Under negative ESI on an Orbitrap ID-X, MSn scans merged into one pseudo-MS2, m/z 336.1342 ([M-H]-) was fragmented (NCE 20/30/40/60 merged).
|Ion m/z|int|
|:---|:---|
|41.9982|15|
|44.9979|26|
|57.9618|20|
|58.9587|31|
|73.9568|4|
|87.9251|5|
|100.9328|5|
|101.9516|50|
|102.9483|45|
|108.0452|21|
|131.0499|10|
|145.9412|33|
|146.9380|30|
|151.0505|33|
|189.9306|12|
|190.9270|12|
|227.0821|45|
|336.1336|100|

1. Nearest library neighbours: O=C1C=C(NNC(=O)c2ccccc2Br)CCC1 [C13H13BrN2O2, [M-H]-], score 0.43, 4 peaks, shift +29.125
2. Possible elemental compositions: C9H17F2N9O3 (-2.3 ppm), C19H19N3O3 (-3.5 ppm), C10H21FN7O3P (-3.8 ppm); 24 CHNOPSFCl formulas within 5 ppm
3. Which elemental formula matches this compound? C19H19N3O3
4. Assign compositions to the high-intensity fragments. 227.0821 C13H11N2O2-, 151.0505 C7H7N2O2-, 108.0452 C6H6NO-, 41.9982 CNO-
5. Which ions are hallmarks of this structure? 41.9982 = cyanate
6. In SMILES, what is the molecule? Cc1ccc(-c2nc(CCNC(=O)c3ccc(=O)n(C)c3)co2)cc1
